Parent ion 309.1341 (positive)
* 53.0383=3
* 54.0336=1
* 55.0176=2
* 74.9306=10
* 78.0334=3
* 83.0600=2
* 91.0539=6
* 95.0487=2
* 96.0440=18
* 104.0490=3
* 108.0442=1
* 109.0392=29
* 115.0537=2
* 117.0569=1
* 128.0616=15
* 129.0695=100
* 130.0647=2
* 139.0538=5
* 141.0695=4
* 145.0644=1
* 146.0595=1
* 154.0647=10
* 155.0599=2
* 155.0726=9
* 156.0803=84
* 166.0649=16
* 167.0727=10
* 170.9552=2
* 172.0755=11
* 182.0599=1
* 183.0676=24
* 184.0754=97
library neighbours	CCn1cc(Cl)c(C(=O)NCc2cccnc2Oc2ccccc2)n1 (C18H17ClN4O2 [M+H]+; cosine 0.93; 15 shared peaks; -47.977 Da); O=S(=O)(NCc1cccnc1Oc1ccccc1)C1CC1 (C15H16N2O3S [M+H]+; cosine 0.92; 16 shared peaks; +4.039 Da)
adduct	[M+H]+
formula	C17H16N4O2
fragments	184.0754 C12H10NO+, 166.0649 C12H8N+, 156.0803 C11H10N+, 109.0392 C5H5N2O+, 96.0440 C5H6NO+
smiles	Cn1nccc1C(=O)NCc1cccnc1Oc1ccccc1
name	1-METHYL-N-[(2-PHENOXYPYRIDIN-3-YL)METHYL]-1H-PYRAZOLE-5-CARBOXAMIDE
instrument	Orbitrap ID-X
collision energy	NCE 60%
